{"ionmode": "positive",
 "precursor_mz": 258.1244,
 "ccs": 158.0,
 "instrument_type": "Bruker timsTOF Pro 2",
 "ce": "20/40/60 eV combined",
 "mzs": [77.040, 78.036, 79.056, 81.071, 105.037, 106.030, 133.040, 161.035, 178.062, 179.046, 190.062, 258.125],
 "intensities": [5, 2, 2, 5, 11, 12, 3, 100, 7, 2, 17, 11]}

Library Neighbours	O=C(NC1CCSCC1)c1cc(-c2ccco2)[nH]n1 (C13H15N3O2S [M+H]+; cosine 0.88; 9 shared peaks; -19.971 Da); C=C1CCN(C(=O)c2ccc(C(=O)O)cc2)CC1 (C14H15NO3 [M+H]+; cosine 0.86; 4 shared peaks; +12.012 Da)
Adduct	[M+H]+
Neutral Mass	257.1164
Formula	C14H15N3O2
Smiles	O=C(c1cc(-c2ccco2)[nH]n1)N1CCC2CC2C1
Name	3-[5-(furan-2-yl)-1H-pyrazole-3-carbonyl]-3-azabicyclo[4.1.0]heptane
